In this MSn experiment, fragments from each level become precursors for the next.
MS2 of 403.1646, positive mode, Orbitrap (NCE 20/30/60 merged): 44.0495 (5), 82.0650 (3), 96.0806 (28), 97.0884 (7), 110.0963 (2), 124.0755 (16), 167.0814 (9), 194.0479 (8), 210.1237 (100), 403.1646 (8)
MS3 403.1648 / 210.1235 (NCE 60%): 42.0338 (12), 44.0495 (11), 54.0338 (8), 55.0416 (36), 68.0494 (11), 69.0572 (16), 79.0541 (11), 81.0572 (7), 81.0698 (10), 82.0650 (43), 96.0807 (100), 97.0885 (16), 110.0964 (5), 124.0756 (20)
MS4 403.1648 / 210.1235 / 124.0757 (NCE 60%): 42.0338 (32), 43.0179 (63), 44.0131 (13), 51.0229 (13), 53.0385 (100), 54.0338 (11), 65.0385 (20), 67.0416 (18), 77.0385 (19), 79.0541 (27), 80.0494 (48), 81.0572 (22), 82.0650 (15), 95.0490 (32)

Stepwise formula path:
C19H24ClN6O2+, minus C9H8ClN3 gives C10H16N3O2+, minus C3H6N2O gives C7H10NO+
- By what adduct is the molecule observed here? [M+H]+
- Formula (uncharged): C19H23ClN6O2
- Suggested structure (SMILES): Cn1c(CN2CCC(C3(C)NC(=O)NC3=O)CC2)nnc1-c1ccc(Cl)cc1
